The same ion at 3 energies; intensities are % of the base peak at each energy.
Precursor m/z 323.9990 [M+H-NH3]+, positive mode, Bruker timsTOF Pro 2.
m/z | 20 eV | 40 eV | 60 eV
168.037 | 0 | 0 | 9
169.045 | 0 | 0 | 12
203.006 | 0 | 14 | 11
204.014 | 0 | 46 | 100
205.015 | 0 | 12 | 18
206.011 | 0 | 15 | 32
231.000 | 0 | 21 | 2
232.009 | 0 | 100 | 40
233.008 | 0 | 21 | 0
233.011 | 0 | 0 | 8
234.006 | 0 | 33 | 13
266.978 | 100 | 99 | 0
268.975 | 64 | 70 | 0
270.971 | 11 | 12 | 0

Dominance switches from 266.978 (C13H6Cl2FO+) to 204.014 (C12H6ClF+) across the collision energy range.
fragments	266.978 C13H6Cl2FO+; 231.000 C13H5ClFO+; 204.014 C12H6ClF+; 203.006 C12H5ClF+; 169.045 C12H6F+
formula	C15H11Cl2FN2O2
smiles	NC(=O)CNC(=O)c1ccc(F)cc1-c1ccc(Cl)c(Cl)c1
